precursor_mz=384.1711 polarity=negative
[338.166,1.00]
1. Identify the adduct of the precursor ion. [M+HCOO]-
2. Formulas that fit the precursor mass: C15H25N5O2S (0.0 ppm), C14H27ClFN3O3 (+1.2 ppm), C13H27FN3O4P (+1.7 ppm), C23H21N3 (-1.9 ppm), C10H26ClN9S (+2.5 ppm); 16 CHNOPSFCl formulas within 5 ppm
3. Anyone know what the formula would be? C15H25N5O2S
4. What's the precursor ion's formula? C16H26N5O4S-
5. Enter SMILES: Cc1nc(C2CN(S(=O)(=O)N3CCCCC3)CC2C2CC2)n[nH]1
6. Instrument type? Orbitrap ID-X
7. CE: NCE 15%
